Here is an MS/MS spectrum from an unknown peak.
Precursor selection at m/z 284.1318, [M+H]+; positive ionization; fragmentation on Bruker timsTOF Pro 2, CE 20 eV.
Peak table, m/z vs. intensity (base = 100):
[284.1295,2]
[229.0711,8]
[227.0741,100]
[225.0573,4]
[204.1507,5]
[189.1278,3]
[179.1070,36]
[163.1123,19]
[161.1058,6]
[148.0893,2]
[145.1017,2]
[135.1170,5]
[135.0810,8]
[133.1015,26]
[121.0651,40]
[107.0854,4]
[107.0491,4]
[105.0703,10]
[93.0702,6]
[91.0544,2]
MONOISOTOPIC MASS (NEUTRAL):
283.1242
Q: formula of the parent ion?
C14H22NO3S+
Do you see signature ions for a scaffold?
91.0544 = benzyl/tropylium
What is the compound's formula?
C14H21NO3S
Enter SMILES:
C=CCNS(=O)(=O)c1cc(C(C)C)c(C)cc1OC
Structure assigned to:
2-methoxy-4-methyl-N-(prop-2-en-1-yl)-5-(propan-2-yl)benzene-1-sulfonamide
